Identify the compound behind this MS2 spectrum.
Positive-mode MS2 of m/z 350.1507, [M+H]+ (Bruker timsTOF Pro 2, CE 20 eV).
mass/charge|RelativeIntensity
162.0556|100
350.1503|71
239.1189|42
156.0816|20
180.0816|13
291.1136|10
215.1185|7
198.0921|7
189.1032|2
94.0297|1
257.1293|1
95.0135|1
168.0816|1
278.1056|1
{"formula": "C20H19N3O3", "smiles": "C(=O)(CN(Cc1nc(-c2ccco2)oc1C)c1cccc(C#C)c1)NC"}
